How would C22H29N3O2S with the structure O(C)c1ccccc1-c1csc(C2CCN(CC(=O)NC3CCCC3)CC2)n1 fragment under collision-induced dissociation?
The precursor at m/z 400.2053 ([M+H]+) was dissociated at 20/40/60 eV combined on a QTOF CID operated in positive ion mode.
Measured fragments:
over 30%: m/z 96.0818 [C6H10N+] / 287.1223 [C16H19N2OS+] / 400.2073 [C22H30N3O2S+]
5 to 30%: m/z 192.0486 [C10H10NOS+] / 228.0486 [C13H10NOS+] / 229.0561 [C13H11NOS+] / 244.0799 [C14H14NOS+]
up to 5%: m/z 94.0662 [C6H8N+]
CCS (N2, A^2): 194.8
